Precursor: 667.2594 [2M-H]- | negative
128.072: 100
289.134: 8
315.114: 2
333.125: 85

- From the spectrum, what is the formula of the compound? C17H19FN2O4
- Compound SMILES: CC(C(=O)O)N(C(=O)C1CCN(c2ccc(F)cc2)C1=O)C1CC1
- Instrument: Bruker timsTOF Pro 2
- Which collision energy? stepped 20/40/60 eV
- CCS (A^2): 246.1
